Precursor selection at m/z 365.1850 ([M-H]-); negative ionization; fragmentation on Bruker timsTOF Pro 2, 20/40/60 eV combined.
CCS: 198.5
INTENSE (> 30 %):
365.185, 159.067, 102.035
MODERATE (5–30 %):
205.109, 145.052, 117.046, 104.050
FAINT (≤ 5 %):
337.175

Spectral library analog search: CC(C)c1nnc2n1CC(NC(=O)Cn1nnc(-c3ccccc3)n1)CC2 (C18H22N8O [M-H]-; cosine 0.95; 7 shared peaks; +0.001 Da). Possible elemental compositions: C18H22N8O (+1.7 ppm), C18H30N4S2 (+3.0 ppm), C16H32FN2O2PS (+4.5 ppm), C13H28FN6O3P (-5.9 ppm), C18H33ClFO2P (+8.7 ppm); 49 CHNOPSFCl formulas within 10 ppm. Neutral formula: C18H22N8O. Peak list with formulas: 159.067 C8H7N4-; 145.052 C7H5N4-; 117.046 C7H5N2-. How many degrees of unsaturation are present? 12. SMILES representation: O=C(Cn1nnc(-c2ccccc2)n1)NC1CCc2nc(C(C)C)nn2C1.
